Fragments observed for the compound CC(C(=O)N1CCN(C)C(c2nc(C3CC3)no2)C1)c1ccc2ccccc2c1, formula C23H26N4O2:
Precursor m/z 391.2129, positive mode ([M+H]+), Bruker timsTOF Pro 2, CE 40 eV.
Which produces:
155.087 100 C12H11+
99.092 68 C5H11N2+
98.085 12 C5H10N2+
281.166 8 C18H21N2O+
70.066 4 C4H8N+
